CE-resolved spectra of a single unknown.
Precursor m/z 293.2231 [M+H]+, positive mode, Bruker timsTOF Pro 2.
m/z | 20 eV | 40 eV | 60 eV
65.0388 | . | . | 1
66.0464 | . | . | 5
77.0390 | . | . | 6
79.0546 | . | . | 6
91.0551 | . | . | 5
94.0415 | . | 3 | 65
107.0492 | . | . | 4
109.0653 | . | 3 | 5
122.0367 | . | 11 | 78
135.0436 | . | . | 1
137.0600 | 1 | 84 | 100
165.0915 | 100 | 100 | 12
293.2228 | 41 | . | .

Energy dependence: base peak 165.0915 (C10H13O2+) at low CE -> 137.0600 (C8H9O2+) at high CE.
- Assign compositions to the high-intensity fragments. 165.0915 C10H13O2+, 137.0600 C8H9O2+, 122.0367 C7H6O2+, 94.0415 C6H6O+
- Chemical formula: C17H28N2O2
- Please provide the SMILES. CCOc1cc(CNCC2CCCN(C)C2)ccc1OC
